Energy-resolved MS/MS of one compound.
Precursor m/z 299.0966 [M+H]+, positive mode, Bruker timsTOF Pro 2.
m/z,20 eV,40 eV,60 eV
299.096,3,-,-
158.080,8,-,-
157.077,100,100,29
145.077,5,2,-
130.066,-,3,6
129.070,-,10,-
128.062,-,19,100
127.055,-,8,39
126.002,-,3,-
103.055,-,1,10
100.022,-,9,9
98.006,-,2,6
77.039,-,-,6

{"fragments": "157.077 C10H9N2+", "formula": "C15H14N4OS", "smiles": "Cc1ncc(C(=O)NCc2ccc(-c3ccn[nH]3)cc2)s1"}
